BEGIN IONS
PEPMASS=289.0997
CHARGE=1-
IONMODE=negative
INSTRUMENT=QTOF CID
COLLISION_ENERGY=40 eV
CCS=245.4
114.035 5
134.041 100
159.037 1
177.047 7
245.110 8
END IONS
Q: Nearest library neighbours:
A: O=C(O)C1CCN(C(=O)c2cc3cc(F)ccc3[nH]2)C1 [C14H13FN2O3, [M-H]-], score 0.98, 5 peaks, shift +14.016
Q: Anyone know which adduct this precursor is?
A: [M-H]-
Q: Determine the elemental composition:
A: C15H15FN2O3
Q: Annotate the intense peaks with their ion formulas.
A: 245.110 C14H14FN2O-; 177.047 C9H6FN2O-; 134.041 C8H5FN-; 114.035 C8H4N-
Q: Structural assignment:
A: O=C(O)C1CCCN(C(=O)c2cc3c(F)cccc3[nH]2)C1
